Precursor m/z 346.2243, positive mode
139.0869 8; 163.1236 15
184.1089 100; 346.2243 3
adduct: [M+H]+
formula: C18H27N5O2
groups: amide; tertiary amine; aniline nitrogen; urea; benzene ring; piperidine; piperazine
smiles: NC(=O)CN1CCC(NC(=O)N2CCN(c3ccccc3)CC2)CC1
instrument: Bruker timsTOF Pro 2
collision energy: 20 eV
ccs: 192.2
